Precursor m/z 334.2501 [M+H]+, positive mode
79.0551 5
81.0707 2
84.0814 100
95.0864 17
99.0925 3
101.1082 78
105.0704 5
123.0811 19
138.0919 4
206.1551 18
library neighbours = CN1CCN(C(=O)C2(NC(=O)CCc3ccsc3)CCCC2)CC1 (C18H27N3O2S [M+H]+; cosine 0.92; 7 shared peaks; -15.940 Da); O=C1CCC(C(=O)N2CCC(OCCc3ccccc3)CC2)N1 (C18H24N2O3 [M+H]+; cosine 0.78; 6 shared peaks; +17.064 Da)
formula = C19H31N3O2
groups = amide; tertiary amine; piperazine
smiles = CN1CCN(C(=O)C2(NC(=O)C3CC3C3CCC3)CCCC2)CC1
instrument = Bruker timsTOF Pro 2
collision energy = 40 eV
ccs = 183.7
